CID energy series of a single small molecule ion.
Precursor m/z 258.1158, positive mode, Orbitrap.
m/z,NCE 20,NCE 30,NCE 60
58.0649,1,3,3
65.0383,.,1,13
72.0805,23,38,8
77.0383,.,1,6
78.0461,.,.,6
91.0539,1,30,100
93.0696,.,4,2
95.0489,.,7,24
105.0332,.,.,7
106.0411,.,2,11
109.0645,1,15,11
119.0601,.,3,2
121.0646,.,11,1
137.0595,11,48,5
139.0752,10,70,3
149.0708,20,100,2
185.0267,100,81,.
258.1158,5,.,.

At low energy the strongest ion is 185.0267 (C8H9O3S+), but at high energy 91.0539 (C7H7+) outgrows it.
ADDUCT	[M+H]+
FRAGMENTS	185.0267 C8H9O3S+; 121.0646 C8H9O+; 109.0645 C7H9O+; 106.0411 C7H6O+; 91.0539 C7H7+; 72.0805 C4H10N+
FORMULA	C12H19NO3S
SMILES	CCN(CC)S(=O)(=O)c1ccc(OC)c(C)c1
NAME	N,N-diethyl-4-methoxy-3-methylbenzenesulfonamide
